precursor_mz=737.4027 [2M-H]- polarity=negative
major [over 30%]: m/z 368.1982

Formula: C21H27N3O3
Fragments: 368.1982 C21H26N3O3-
Rdbe: 10
Instrument: Bruker timsTOF Pro 2
Collision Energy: 20 eV
Ccs: 274.2
